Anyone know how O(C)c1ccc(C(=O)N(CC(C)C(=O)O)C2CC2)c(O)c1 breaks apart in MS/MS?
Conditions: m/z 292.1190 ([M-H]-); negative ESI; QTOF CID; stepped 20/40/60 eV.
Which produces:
80.027	4	C5H4O-
91.020	5	C6H3O-
108.022	22	C6H4O2-
123.045	3	C7H7O2-
135.009	12	C7H3O3-
136.017	23	C7H4O3-
142.088	14	C7H12NO2-
162.020	8	C8H4NO3-
163.040	3	C9H7O3-
167.035	4
176.034	3	C9H6NO3-
191.059	12	C10H9NO3-
206.082	100	C11H12NO3-
292.119	3	C15H18NO5-
Ion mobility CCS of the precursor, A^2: 167.2
